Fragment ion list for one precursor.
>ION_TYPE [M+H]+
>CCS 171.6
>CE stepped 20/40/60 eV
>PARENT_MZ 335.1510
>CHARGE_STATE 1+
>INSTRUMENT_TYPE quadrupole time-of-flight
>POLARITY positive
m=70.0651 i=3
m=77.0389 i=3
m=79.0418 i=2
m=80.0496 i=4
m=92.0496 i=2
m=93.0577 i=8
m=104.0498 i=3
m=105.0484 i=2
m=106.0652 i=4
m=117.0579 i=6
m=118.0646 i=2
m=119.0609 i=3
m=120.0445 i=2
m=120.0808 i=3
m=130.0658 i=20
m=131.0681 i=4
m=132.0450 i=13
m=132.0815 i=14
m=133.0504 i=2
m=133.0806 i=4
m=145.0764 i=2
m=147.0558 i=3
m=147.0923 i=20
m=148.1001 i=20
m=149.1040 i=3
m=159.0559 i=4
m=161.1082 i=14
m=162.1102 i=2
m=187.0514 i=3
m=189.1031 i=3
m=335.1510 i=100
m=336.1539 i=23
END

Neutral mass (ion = [M+H]+): 335.1510 - 1.0073 = 334.1437 Da.
We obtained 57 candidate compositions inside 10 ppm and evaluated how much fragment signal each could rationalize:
C16H19FN4O3 -1.2 ppm, 81%
C10H20FN8O2P +1.9 ppm, 81%
C19H18N4O2 +2.2 ppm, 81%
C9H19FN10OS -3.2 ppm, 82%
C9H16F2N10O2 +3.4 ppm, 81%
Fragment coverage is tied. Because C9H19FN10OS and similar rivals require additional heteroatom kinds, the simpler C19H18N4O2 is chosen (+2.2 ppm; RDBE 13).
Key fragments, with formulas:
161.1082 C10H13N2+, loss of C9H6N2O2
148.1001 C9H12N2+, loss of C10H7N2O2
147.0923 C9H11N2+, loss of C10H8N2O2
132.0815 C9H10N+, loss of C10H9N3O2
132.0450 C8H6NO+, loss of C11H13N3O
130.0658 C9H8N+, loss of C10H11N3O2
93.0577 C6H7N+, loss of C13H12N3O2
The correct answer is 1-{2-oxo-2-[2-(pyridin-4-yl)pyrrolidin-1-yl]ethyl}-1,4-dihydrocinnolin-4-one, C19H18N4O2, SMILES O=C(Cn1ncc(=O)c2ccccc21)N1CCCC1c1ccncc1.
